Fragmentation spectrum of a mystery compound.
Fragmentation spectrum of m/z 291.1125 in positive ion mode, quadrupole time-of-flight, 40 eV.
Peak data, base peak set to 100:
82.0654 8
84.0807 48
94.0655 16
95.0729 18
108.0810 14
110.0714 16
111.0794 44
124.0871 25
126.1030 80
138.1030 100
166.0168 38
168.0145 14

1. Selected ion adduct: [M+H]+
2. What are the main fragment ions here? 166.0168 C7H5ClN3+, 138.1030 C7H12N3+, 126.1030 C6H12N3+, 124.0871 C6H10N3+, 111.0794 C5H9N3+
3. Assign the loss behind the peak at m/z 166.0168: C6H11N3
4. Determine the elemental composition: C13H15ClN6
5. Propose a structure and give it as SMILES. CC(C)c1nnc(CNc2ncc(C#N)cc2Cl)n1C
6. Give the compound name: 5-chloro-6-({[4-methyl-5-(propan-2-yl)-4H-1,2,4-triazol-3-yl]methyl}amino)pyridine-3-carbonitrile
